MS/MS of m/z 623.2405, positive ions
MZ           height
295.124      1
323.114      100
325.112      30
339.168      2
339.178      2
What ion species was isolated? [2M+Na]+
Give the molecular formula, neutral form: C14H21ClN2O3
MS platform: Bruker timsTOF Pro 2
CE: 40 eV
Collision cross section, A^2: 242.6
